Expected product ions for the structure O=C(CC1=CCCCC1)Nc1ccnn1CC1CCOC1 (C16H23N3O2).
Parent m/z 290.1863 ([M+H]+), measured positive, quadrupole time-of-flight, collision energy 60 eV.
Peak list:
Peak m/z,Int. %
96.056,100
110.035,55
122.035,49
95.085,44
84.056,39
67.054,30
168.114,21
194.093,19
69.045,11
93.070,10
82.040,9
79.029,8
77.038,6
65.038,6
91.054,5
94.040,5
CCS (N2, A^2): 170.7
